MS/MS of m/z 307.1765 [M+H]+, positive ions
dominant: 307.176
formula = C15H22N4O3
instrument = Orbitrap ID-X
collision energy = 20% (normalized)
